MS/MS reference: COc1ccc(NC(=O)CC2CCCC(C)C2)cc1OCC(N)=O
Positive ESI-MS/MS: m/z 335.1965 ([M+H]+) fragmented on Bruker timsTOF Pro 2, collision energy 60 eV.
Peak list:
intense, over 30%: 137.047
moderate, 5 to 30%: 108.045 80.050 69.070 124.039 136.039 93.057 92.050 124.076 95.086 96.044 79.042 94.065
faint, up to 5%: 77.039 107.036 140.071 122.060 152.071
